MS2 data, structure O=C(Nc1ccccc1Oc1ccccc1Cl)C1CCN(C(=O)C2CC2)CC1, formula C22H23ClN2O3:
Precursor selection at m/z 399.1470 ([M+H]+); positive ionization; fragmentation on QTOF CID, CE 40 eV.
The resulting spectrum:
HIGH: m/z 112.076
MID: m/z 84.081 / 152.107
LOW: m/z 69.034 / 94.066 / 110.060
